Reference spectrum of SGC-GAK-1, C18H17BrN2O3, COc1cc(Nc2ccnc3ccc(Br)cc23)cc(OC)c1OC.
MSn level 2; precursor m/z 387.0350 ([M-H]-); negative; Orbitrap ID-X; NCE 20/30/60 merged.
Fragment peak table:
big peaks	356.9867 [C16H10BrN2O3-]	372.0100 [C17H13BrN2O3-]	387.0336 [C18H16BrN2O3-]	284.9659	312.9606
mid-size peaks	78.9187 [Br-]	313.9688	328.9916 [C15H10BrN2O2-]
small peaks	150.9157	168.9256	59.0136
